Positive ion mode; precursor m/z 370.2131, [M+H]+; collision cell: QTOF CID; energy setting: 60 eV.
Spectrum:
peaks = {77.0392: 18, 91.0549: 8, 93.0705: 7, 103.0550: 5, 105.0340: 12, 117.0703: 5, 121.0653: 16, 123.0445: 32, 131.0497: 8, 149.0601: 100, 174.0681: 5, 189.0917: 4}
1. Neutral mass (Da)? 369.2052
2. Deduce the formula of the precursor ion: C21H28N3O3+
3. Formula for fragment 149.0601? C9H9O2+
4. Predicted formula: C21H27N3O3
5. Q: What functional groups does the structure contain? tertiary amine, benzene ring, pyridine, pyrrolidine
6. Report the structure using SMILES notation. c12ccc(CN3CCC(Oc4ccnc(CN(C)C)c4)C3)cc1OCCO2
